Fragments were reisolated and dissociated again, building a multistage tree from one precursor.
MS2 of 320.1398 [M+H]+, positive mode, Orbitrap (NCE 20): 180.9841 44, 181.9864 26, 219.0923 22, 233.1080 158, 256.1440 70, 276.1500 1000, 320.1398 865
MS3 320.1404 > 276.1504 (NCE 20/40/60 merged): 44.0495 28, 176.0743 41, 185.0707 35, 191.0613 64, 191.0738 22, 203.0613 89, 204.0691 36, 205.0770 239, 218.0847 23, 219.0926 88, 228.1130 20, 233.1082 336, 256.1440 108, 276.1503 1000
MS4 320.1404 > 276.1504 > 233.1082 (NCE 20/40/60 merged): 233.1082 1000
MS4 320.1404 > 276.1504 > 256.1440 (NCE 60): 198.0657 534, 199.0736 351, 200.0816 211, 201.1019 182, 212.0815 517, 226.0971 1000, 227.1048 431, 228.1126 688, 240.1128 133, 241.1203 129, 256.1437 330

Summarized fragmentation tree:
C16H19FN3O3+ -(CO2)-> C15H19FN3O+ -(C2H5N)-> C13H14FN2O+
C16H19FN3O3+ -(CO2)-> C15H19FN3O+ -(FH)-> C15H18N3O+
Formula	C16H18FN3O3
Name	norfloxacin
Smiles	n1(CC)cc(C(=O)O)c(=O)c2cc(F)c(N3CCNCC3)cc21
